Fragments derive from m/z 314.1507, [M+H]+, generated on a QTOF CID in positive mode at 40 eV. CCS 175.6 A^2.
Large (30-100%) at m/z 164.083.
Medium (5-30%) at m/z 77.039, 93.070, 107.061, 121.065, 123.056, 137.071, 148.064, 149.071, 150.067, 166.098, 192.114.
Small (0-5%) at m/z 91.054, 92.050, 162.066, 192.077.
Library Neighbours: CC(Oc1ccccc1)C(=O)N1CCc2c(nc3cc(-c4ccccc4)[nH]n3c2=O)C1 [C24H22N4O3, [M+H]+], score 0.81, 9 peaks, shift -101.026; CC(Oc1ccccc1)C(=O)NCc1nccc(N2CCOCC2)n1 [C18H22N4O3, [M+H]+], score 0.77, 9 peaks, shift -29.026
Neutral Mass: 313.1426
Candidate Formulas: C17H19N3O3 (+2.5 ppm), C8H24N7O2PS (-5.0 ppm), C11H20N7O2P (+5.8 ppm), C10H24FN5OS2 (+8.9 ppm); 34 CHNOPSFCl formulas within 10 ppm
Formula: C17H19N3O3
Fragments: 192.114 C10H14N3O+, 164.083 C8H10N3O+, 137.071 C7H9N2O+, 121.065 C8H9O+, 107.061 C6H7N2+
Diagnostic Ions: 77.039 = phenyl
Smiles: CC(Oc1ccccc1)C(=O)N1CCc2c(ncn(C)c2=O)C1
